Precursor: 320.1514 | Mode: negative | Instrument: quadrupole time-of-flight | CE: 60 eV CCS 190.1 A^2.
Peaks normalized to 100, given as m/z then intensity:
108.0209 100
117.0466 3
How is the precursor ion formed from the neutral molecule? [M-H]-
Theoretical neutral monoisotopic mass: 321.1590
What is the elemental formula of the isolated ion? C18H18N5O-
Annotate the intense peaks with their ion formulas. 117.0466 C7H5N2-; 108.0209 C4H2N3O-
What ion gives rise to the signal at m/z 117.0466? C7H5N2-
Neutral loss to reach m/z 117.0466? C11H13N3O
Anyone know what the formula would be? C18H19N5O
Calc. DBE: 12
functional_groups: amide; aniline nitrogen; benzene ring; pyridine; pyrazole
Any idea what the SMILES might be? CN(C)c1cccc(C(=O)Nc2cnn(Cc3ccncc3)c2)c1
